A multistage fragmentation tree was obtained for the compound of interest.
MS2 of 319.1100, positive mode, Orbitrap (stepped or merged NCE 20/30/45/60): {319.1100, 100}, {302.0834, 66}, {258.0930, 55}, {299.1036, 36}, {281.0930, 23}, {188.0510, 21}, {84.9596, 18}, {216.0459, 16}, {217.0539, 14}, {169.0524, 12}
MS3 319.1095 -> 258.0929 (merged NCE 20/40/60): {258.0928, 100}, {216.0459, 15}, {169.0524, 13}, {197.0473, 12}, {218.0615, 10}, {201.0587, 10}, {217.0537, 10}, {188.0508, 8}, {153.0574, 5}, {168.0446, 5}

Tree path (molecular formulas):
C16H16FN2O4+ -(CH3NO2)-> C15H13FNO2+
Which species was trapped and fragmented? [M+H]+. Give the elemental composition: C16H15FN2O4. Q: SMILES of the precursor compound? CC1COc2c(C3(N)CC3)c(F)cc3c(=O)c(C(=O)O)cn1c23. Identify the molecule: Pazufloxacin.
